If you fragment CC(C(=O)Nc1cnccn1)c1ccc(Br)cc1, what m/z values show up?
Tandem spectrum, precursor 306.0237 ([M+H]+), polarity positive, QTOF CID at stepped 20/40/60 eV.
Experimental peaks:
strong (>30%): 96.056 306.025
medium (5-30%): 103.055 104.063 182.981
weak (<5%): 69.045 78.047 79.030
Ion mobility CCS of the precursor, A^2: 169.7
